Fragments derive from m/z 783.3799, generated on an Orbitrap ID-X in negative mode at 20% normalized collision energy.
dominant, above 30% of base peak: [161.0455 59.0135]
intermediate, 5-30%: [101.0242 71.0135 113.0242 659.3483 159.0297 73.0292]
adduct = [M+HCOO]-
fragments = 161.0455 C6H9O5-, 159.0297 C6H7O5-, 113.0242 C5H5O3-, 101.0242 C4H5O3-, 73.0292 C3H5O2-, 71.0135 C3H3O2-, 59.0135 C2H3O2-
formula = C38H58O14
class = Steroids and steroid derivatives / Steroid lactones
groups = ester, lactone, alcohol, methoxy, glycoside, steroid-type tetracycle
smiles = C1(OC(C)=O)CC2(O)C3CCC4CC(OC5CC(OC)C(OC6OC(CO)C(O)C(O)C6O)C(C)O5)CCC4(C)C3CCC2(C)C1C1=CC(=O)OC1
name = Urechitoxin
reported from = Pentalinon luteum, Nerium oleander
